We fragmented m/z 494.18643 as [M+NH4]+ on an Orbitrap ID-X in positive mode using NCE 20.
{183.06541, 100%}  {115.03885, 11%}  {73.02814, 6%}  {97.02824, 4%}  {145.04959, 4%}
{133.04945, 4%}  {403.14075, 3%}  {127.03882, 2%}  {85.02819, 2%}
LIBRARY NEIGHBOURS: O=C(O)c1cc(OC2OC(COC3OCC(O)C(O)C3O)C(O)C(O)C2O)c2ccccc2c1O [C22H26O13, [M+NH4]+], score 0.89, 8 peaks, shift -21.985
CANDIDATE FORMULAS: C20H28O13 (-0.8 ppm), C15H29ClN4O11 (+1.0 ppm), C20H31Cl2N4O3P (+3.2 ppm), C16H28Cl2F6N4O (-3.8 ppm); 175 CHNOPSFCl formulas within 5 ppm
FORMULA: C20H28O13
FRAGMENTS: 183.06541 C9H11O4+, 115.03885 C5H7O3+, 73.02814 C3H5O2+
SMILES: COC(=O)c1ccc(OC)cc1OC1OC(COC2OCC(O)C(O)C2O)C(O)C(O)C1O
NAME: Primeverin
